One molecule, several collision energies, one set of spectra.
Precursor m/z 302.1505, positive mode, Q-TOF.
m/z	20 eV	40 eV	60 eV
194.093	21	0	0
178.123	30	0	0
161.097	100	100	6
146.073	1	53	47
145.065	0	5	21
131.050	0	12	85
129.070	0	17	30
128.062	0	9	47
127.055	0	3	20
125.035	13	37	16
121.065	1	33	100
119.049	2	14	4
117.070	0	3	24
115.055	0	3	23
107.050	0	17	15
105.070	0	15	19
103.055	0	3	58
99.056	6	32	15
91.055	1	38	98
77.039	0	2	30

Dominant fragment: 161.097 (C11H13O+) at low energy, 121.065 (C8H9O+) at high energy.
Adduct	[M+H]+
Fragments	194.093 C9H12N3O2+, 178.123 C11H16NO+, 161.097 C11H13O+, 146.073 C8H8N3+, 145.065 C10H9O+, 131.050 C9H7O+, 129.070 C10H9+, 128.062 C10H8+
Formula	C16H19N3O3
Smiles	c1cc(C2CCCN2C(=O)Nc2cc(C)on2)ccc1OC
